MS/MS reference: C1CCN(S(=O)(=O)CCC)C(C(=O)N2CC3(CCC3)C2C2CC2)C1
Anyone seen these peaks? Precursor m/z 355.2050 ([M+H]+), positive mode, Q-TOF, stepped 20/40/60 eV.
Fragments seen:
mz|Intensity
190.0902|100
84.0808|40
121.1016|39
93.0702|24
79.0542|20
355.2055|15
77.0385|11
235.1117|7
148.0433|6
192.0869|6
138.1282|5
91.0545|4
67.0544|3
Ion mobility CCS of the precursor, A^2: 182.3
